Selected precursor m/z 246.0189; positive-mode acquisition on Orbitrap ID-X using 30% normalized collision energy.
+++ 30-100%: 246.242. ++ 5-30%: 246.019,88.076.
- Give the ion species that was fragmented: [M+Na]+
- Deduce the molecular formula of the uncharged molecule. C10H9NO3S
- Deduce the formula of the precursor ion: C10H9NNaO3S+
